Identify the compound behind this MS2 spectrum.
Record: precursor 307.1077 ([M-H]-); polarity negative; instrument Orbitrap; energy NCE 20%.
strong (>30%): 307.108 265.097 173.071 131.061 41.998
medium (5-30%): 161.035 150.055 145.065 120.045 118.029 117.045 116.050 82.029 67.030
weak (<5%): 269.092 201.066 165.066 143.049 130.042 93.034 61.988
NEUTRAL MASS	308.1161
PRECURSOR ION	C18H15N2O3-
FORMULA	C18H16N2O3
SMILES	C#CCOc1ccccc1C=NNC(=O)C(O)c1ccccc1
